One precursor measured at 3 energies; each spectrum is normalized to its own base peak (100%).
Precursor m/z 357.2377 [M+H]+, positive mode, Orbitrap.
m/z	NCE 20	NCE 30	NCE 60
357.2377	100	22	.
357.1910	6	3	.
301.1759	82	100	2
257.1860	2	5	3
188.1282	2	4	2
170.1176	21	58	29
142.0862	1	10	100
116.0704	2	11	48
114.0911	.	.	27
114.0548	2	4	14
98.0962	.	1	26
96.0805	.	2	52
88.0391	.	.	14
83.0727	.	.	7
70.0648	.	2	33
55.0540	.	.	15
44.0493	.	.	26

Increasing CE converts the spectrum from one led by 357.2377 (C18H33N2O5+) to one led by 142.0862 (C7H12NO2+).
- what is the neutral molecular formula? C18H32N2O5
- Resolved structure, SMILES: CCOC(=O)CN1CCC(OC2CC(NC(=O)OC(C)(C)C)C2)CC1
